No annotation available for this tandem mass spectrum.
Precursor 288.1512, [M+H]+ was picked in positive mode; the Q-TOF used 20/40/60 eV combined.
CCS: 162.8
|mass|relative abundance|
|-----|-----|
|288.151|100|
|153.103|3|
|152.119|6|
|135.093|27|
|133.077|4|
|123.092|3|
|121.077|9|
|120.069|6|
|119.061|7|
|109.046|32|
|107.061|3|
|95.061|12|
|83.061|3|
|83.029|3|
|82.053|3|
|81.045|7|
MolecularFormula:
C16H18FN3O
Which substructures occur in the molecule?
amide; benzene ring; imidazole; aryl fluoride
Tentative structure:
c1cccc(CC(=O)NCC2CCc3nccn3C2)c1F
